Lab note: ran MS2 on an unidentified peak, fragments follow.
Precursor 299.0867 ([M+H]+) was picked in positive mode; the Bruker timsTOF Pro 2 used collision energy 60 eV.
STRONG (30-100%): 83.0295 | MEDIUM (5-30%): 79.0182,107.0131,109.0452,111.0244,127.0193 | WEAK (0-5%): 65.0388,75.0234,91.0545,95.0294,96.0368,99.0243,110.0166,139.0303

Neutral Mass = 298.0787
Precursor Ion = C13H16FN2O3S+
Fragments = 111.0244 C6H4FO+, 109.0452 C7H6F+, 83.0295 C5H4F+
Diagnostic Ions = 109.0452 = fluorobenzyl
Formula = C13H15FN2O3S
Rdbe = 7
Groups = benzene ring; pyrazole; aryl fluoride
Smiles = CCOc1cc(S(=O)(=O)n2nc(C)cc2C)ccc1F
